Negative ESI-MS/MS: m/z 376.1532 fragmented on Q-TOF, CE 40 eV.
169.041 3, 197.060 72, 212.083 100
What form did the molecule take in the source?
[M-H]-
Formulas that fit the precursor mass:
C19H19N7O2 (+1.2 ppm), C20H24FNO5 (-8.9 ppm), C17H26F2NO4P (+9.9 ppm); 86 CHNOPSFCl formulas within 10 ppm
Provide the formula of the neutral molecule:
C19H19N7O2
What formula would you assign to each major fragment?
212.083 C12H10N3O-
Translate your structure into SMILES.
Cc1nn(C)c2nc(-c3ccco3)cc(C(=O)NCc3nnc4n3CCC4)c12
